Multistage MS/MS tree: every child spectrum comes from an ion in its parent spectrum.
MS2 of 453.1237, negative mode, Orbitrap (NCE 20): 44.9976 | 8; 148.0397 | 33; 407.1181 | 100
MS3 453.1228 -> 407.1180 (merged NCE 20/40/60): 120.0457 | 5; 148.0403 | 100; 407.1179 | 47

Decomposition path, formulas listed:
C22H21N4O5S- -(CH2O2)-> C21H19N4O3S-
1. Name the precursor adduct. [M+HCOO]-
2. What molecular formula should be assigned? C21H20N4O3S
3. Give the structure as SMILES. O=C(Cn1c(=O)oc2ccccc21)NCCn1nc(-c2cccs2)cc1C1CC1
